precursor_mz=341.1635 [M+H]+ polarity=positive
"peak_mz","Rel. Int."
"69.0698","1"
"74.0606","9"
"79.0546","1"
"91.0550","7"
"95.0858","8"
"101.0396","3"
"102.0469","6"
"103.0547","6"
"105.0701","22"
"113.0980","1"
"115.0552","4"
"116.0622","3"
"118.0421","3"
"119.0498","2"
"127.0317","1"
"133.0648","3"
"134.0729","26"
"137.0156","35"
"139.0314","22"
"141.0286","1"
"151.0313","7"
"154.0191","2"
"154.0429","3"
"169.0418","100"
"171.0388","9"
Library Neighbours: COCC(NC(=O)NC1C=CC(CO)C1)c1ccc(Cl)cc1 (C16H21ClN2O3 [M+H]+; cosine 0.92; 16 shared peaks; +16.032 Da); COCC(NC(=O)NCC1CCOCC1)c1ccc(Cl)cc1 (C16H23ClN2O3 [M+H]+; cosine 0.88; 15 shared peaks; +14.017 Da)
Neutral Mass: 340.1554
Formula: C17H25ClN2O3
Groups: methoxy, urea, benzene ring, aryl chloride
Smiles: COCC(NC(=O)NC1CCOC(C)(C)C1)c1ccc(Cl)cc1
Instrument: Bruker timsTOF Pro 2
Collision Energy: 40 eV
Ccs: 269.8
